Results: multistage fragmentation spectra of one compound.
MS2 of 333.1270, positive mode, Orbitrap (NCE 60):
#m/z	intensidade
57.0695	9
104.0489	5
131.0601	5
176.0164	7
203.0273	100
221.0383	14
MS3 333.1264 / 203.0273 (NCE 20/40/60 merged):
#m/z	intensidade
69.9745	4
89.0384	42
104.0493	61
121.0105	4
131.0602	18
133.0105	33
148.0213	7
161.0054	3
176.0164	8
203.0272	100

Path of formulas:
C17H21N2O3S+, minus C7H14O2 gives C10H7N2OS+
Question: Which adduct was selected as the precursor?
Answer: [M+H]+
Question: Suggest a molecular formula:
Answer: C17H20N2O3S
Question: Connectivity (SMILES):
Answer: CCCCC(=O)Nc1nc(-c2ccccc2)c(C(=O)OCC)s1
